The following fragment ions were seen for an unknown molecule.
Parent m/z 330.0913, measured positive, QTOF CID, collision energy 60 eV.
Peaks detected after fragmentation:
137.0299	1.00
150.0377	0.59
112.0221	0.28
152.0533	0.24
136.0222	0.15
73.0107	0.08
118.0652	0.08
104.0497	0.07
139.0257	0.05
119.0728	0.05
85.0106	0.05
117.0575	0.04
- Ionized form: [M+H]+
- What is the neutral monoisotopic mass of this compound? 329.0834
- Parent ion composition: C16H16N3O3S+
- What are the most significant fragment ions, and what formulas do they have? 152.0533 C8H10NS+, 150.0377 C8H8NS+, 137.0299 C7H7NS+, 136.0222 C7H6NS+, 112.0221 C5H6NS+
- Which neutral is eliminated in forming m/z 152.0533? C8H6N2O3
- Assigned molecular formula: C16H15N3O3S
- Degrees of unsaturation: 11
- What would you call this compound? N-[cyclopropyl(5-methyl-1,3-thiazol-2-yl)methyl]-5-(furan-2-yl)-1,2-oxazole-3-carboxamide
- Structure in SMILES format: c1nc(C(NC(=O)c2cc(-c3ccco3)on2)C2CC2)sc1C
